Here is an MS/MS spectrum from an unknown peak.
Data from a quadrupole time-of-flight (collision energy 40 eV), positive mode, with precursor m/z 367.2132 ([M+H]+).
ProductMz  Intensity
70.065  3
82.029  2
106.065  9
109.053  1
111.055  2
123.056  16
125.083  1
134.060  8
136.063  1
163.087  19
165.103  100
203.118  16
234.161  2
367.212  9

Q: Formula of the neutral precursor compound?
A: C21H26N4O2
Q: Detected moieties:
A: amide, aniline nitrogen, pyridine, pyrrolidine
Q: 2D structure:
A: C1CCCN1c1ncccc1OC1CCN(C(=O)C(C)c2cccnc2)C1
